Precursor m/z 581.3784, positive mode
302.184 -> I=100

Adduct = [2M+Na]+
Neutral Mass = 279.1947
Formula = C15H25N3O2
Fragments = 302.184 C15H25N3NaO2+
Instrument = Bruker timsTOF Pro 2
Collision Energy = 60 eV
Ccs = 249.6
